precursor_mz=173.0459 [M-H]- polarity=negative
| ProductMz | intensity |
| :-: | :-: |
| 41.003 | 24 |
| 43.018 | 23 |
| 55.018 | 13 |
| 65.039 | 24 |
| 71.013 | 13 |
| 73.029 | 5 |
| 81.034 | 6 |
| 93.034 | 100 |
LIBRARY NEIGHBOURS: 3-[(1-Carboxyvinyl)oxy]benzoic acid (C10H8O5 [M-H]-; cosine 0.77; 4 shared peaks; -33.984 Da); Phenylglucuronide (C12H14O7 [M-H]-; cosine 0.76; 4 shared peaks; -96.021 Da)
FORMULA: C7H10O5
FRAGMENTS: 93.034 C6H5O-; 65.039 C5H5-; 41.003 C2HO-
CLASS: Organooxygen compounds / Alcohols and polyols
NP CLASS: Shikimates and Phenylpropanoids; Phenolic acids (C6-C1); Shikimic acids and derivatives
SMILES: O=C(O)C1=CC(O)C(O)C(O)C1
NAME: shikimic acid
INSTRUMENT: Orbitrap ID-X
COLLISION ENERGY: NCE 60%
